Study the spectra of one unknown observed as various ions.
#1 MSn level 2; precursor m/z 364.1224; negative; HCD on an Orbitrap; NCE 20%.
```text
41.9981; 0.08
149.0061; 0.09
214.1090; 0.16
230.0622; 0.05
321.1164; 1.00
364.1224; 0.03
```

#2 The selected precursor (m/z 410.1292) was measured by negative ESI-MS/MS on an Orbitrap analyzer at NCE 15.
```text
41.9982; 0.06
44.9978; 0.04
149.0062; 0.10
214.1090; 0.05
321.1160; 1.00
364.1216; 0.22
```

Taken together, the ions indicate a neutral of 365.1297 from 364.1224 as [M-H]-, 365.1310 from 410.1292 as [M+HCOO]-.
{"formula": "C19H19N5OS", "fragments": "from the [M+HCOO]- precursor, 149.0062 C8H5OS-, 41.9982 CNO-", "smiles": "CCc1c(C#N)c(SC(C(N)=O)c2ccccc2)nc(N(C)C)c1C#N"}
